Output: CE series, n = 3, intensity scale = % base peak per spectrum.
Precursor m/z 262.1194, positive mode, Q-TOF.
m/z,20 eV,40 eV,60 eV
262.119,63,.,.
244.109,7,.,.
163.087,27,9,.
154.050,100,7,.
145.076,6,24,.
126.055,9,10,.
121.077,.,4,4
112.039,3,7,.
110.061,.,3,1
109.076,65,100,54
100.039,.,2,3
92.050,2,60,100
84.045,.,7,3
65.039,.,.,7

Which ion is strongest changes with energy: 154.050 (C7H8NO3+) at the low end, 92.050 (C6H6N+) at the high end.
Adduct: [M+H]+
Fragments: 163.087 C9H11N2O+; 154.050 C7H8NO3+; 145.076 C9H9N2+; 126.055 C6H8NO2+; 109.076 C6H9N2+; 92.050 C6H6N+
Formula: C13H15N3O3
Smiles: Cc1ccnc(NC(=O)CCN2C(=O)CCC2=O)c1
